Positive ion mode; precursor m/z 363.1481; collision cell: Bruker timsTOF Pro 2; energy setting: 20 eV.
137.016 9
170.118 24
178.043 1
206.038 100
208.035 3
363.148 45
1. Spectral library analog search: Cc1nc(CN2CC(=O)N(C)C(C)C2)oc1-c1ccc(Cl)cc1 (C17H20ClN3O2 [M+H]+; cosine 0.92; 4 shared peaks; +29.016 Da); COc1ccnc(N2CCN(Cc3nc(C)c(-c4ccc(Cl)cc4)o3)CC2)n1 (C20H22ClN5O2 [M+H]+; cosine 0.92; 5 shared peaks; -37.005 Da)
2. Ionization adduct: [M+H]+
3. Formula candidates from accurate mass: C15H24F2N4S2 (-0.6 ppm), C19H23ClN2O3 (+3.0 ppm), C16H25Cl2FN4 (-8.9 ppm), C20H26O2S2 (+9.4 ppm); 97 CHNOPSFCl formulas within 10 ppm
4. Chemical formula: C19H23ClN2O3
5. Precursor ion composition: C19H24ClN2O3+
6. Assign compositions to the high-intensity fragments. 206.038 C11H9ClNO+; 170.118 C9H16NO2+
7. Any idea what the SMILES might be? Cc1nc(CN2C(C)CCC(C(=O)O)C2C)oc1-c1ccc(Cl)cc1
